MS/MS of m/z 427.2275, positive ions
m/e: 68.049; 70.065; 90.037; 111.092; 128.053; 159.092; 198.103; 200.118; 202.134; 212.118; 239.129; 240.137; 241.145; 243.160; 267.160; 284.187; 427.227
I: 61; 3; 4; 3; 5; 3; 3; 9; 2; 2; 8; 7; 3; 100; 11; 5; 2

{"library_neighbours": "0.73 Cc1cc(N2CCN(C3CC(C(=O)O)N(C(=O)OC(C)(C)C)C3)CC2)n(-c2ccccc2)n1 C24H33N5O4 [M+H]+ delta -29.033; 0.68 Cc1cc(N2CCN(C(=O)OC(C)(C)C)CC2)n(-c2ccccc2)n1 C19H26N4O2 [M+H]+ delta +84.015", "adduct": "[M+H]+", "formula": "C22H30N6OS", "fragments": "267.160 C16H19N4+, 243.160 C14H19N4+, 239.129 C14H15N4+, 200.118 C12H14N3+, 68.049 C4H6N+", "class": "Organic acids and derivatives > Carboxylic acids and derivatives > Amino acids, peptides, and analogues", "name": "Teneligliptin", "smiles": "Cc1cc(N2CCN(C3CNC(C(=O)N4CCSC4)C3)CC2)n(-c2ccccc2)n1", "instrument": "Orbitrap ID-X", "collision_energy": "NCE 45"}
